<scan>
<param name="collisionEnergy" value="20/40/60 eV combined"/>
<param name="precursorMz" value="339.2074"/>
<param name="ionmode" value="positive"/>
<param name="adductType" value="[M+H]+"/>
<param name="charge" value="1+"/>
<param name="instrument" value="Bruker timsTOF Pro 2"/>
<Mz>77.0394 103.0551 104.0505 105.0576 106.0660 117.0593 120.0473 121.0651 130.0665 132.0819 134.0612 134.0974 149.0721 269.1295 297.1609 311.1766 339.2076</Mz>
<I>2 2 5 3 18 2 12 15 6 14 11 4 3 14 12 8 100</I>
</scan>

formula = C21H26N2O2
smiles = C(C)(C)Oc1ccc(CCNC(=O)C2(c3ccncc3)CCC2)cc1
